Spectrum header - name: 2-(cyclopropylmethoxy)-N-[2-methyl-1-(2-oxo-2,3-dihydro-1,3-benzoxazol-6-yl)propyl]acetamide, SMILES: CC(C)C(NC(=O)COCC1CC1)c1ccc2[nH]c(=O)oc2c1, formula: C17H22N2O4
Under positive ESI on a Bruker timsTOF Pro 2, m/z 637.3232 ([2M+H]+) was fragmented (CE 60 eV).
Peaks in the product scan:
Intense: m/z 148.040; 190.087
Moderate: m/z 162.057; 265.119
Faint: m/z 76.041; 88.040; 104.050; 130.086
Ion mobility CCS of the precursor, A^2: 255.1
